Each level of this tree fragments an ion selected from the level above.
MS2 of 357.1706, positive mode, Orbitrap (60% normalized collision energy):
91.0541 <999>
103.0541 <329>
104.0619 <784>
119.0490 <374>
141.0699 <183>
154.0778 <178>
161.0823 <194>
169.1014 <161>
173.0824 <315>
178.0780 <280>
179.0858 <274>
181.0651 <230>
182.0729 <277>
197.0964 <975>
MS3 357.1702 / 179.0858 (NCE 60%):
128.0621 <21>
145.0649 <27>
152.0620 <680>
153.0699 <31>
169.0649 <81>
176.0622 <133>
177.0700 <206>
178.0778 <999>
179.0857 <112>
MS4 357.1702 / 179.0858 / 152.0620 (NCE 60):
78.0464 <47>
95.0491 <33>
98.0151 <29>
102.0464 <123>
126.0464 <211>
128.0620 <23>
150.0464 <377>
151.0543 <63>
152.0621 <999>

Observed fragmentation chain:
C22H21N4O+, minus C8H10N4O gives C14H11+, minus C2H3 gives C12H8+
Which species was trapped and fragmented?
[M+H]+
Elemental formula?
C22H20N4O
Predicted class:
Benzenoids > Benzene and substituted derivatives > Diphenylethers
Structure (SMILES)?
Nc1ccc2ncnc(NCCc3ccc(Oc4ccccc4)cc3)c2c1
